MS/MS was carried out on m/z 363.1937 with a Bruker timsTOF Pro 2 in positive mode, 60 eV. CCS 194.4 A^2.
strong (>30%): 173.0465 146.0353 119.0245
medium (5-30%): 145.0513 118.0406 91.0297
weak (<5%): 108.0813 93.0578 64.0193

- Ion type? [M+H]+
- Elemental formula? C20H22N6O
- Which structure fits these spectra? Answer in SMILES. n1cncn1-c1ccc(C(=O)N2CCC(Nc3cccc(C)c3)CC2)cn1
